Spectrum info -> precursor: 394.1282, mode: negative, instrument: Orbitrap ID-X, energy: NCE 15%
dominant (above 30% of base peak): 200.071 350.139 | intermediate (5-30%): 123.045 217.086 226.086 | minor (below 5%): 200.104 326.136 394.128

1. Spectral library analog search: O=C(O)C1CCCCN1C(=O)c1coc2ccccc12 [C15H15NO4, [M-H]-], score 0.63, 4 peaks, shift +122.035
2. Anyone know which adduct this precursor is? [M-H]-
3. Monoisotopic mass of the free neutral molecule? 395.1369
4. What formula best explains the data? C22H21NO6
5. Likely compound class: Organic acids and derivatives / Carboxylic acids and derivatives
6. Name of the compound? 2-[3-(7-METHOXY-4-METHYL-2-OXO-2H-CHROMEN-3-YL)PROPANAMIDO]-2-PHENYLACETIC ACID
7. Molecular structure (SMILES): COc1ccc2c(C)c(CCC(=O)NC(C(=O)O)c3ccccc3)c(=O)oc2c1
